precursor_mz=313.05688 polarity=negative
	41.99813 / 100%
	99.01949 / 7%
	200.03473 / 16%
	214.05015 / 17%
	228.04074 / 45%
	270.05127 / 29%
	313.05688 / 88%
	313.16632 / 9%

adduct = [M-H]-
neutral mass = 314.0651
formula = C14H10N4O5
fragments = 270.05127 C13H8N3O4-, 228.04074 C11H6N3O3-, 200.03473 C11H6NO3-, 99.01949 C3H3N2O2-, 41.99813 CNO-
neutral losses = CHNO (isocyanic acid) to 270.05127
diagnostic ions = 41.99813 = cyanate
smiles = O=C1CN(N=Cc2ccc(-c3ccc([N+](=O)[O-])cc3)o2)C(=O)N1
name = dantrolene
instrument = Orbitrap ID-X
collision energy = 20% (normalized)
